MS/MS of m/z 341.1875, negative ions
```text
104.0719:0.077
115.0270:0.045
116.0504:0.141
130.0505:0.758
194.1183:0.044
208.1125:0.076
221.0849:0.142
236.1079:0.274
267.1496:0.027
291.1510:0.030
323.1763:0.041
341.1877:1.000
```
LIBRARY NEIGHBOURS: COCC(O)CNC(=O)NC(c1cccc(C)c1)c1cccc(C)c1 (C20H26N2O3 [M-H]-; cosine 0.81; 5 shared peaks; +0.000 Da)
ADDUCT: [M-H]-
NEUTRAL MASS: 342.1943
CANDIDATE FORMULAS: C20H26N2O3 (+1.3 ppm), C15H29F3N2OS (-1.4 ppm), C14H32Cl2N4O (-1.6 ppm), C16H30F3O2P (+3.6 ppm), C13H31N2O6P (+8.2 ppm); 38 CHNOPSFCl formulas within 10 ppm
FORMULA: C20H26N2O3
SMILES: COCC(O)CNC(=O)NC(c1ccccc1C)c1ccccc1C
INSTRUMENT: Bruker timsTOF Pro 2
COLLISION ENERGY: 20 eV
CCS: 186.9
